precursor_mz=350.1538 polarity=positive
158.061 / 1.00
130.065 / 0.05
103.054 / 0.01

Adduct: [M+H]+
Neutral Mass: 349.1460
Formula: C17H23N3O3S
Fragments: 158.061 C10H8NO+; 130.065 C9H8N+
Smiles: Cn1cc(C(=O)N2CCCCC2CNS(C)(=O)=O)c2ccccc21
Instrument: Bruker timsTOF Pro 2
Collision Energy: 40 eV
Ccs: 178.7
